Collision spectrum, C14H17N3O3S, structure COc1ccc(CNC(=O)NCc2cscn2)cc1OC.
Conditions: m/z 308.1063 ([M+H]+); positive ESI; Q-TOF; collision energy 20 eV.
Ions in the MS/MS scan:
Intense (30-100%): m/z 115.0329 [C4H7N2S+] / 151.0750 [C9H11O2+]
Moderate (5-30%): m/z 98.0041 / 98.0068 [C4H4NS+] / 151.0778
Faint (0-5%): m/z 141.0100
Collision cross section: 243.5
